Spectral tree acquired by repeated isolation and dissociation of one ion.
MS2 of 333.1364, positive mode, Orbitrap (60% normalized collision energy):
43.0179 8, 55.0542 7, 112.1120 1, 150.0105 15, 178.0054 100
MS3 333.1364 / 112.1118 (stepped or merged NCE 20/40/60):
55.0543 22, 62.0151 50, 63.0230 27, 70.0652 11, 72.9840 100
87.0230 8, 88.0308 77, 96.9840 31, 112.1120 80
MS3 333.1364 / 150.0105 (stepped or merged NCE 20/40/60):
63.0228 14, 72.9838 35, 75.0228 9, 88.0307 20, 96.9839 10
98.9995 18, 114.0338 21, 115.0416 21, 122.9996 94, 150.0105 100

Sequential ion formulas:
C18H22ClN2O2+, minus C11H8ClNO2 gives C7H14N+
C18H22ClN2O2+, minus C10H17NO2 gives C8H5ClN+
- What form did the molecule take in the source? [M+H]+
- What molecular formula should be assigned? C18H21ClN2O2
- Molecular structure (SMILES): c1(C)onc(-c2ccccc2Cl)c1C(=O)N1C(C)CCCC1C
- Name: 1-{[3-(2-chlorophenyl)-5-methyl-4-isoxazolyl]carbonyl}-2,6-dimethylpiperidine
